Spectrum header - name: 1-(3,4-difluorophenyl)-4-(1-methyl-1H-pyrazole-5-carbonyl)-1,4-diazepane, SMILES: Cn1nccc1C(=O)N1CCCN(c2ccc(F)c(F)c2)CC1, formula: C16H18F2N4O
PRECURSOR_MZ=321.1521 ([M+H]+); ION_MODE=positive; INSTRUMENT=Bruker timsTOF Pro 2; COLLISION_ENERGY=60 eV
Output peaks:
over 30% at m/z 109.0407.
5 to 30% at m/z 142.0471; 140.0315; 156.0623; 211.0688; 154.0467; 127.0362; 113.0205.
CCS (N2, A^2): 164.9
